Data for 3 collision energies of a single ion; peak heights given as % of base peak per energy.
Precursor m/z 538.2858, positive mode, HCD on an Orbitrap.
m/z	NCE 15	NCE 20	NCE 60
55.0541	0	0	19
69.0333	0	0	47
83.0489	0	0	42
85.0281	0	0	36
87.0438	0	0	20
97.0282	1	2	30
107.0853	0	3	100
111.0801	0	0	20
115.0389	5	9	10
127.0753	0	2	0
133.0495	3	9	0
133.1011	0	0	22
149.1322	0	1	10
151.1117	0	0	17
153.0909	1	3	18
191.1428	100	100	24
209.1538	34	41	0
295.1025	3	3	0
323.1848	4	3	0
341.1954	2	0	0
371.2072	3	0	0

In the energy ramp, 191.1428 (C13H19O+) starts as the base peak and 107.0853 (C8H11+) ends as it.
adduct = [M+NH4]+
fragments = 209.1538 C13H21O2+; 191.1428 C13H19O+; 153.0909 C9H13O2+; 151.1117 C10H15O+; 133.1011 C10H13+; 111.0801 C7H11O+; 107.0853 C8H11+; 97.0282 C5H5O2+
formula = C24H40O12
class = Fatty Acyls / Fatty acyl glycosides
np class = Terpenoids > Apocarotenoids
smiles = CC(C=CC1(O)C(C)CC(=O)CC1(C)C)OC1OC(COC2OCC(O)C(O)C2O)C(O)C(O)C1O
reported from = Alangium platanifolium
